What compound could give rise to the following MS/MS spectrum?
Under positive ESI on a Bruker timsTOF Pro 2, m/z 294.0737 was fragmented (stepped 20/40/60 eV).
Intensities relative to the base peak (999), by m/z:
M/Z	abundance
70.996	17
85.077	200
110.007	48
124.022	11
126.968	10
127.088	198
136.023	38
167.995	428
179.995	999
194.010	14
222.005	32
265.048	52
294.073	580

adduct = [M+H]+
formula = C13H15N3OS2
groups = lactam; tertiary amine; thiophene; thiazole
smiles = O=C1CCN(Cc2cnc(-c3cccs3)s2)CCN1
name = 1-{[2-(thiophen-2-yl)-1,3-thiazol-5-yl]methyl}-1,4-diazepan-5-one
